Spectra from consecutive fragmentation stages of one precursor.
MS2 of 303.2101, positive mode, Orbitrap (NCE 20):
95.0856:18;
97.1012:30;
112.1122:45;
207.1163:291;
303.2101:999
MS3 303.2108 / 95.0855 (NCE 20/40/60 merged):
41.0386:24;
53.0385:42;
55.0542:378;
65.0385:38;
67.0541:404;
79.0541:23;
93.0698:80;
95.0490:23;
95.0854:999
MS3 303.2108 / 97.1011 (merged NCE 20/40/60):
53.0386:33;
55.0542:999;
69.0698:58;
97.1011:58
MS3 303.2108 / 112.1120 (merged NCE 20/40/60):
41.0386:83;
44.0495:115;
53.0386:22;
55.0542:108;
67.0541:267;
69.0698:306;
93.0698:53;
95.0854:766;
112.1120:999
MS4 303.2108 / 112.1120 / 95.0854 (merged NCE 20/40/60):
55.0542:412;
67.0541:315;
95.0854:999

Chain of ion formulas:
C15H31N2O2S+, minus C8H20N2O2S gives C7H11+
C15H31N2O2S+, minus C8H18N2O2S gives C7H13+
C15H31N2O2S+, minus C8H17NO2S gives C7H14N+, minus H3N gives C7H11+
What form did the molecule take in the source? [M+H]+
Formula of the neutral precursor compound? C15H30N2O2S
Putative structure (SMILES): CC(NCC1CCCCC1NS(C)(=O)=O)C1CCCC1
